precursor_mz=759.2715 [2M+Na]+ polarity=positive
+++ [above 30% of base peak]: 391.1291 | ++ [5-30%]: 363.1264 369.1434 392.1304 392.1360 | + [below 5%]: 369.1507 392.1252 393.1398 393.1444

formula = C18H17FN6O2
instrument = Bruker timsTOF Pro 2
collision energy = 20 eV
ccs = 258.7
